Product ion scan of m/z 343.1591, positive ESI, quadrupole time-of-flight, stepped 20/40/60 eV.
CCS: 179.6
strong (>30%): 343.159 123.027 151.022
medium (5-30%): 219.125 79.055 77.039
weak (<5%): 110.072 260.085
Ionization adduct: [M+H]+
Proposed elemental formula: C18H22N4OS
Structure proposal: Cc1ccc(NC2CCN(C(=O)c3sccc3C3CC3)CC2)nn1
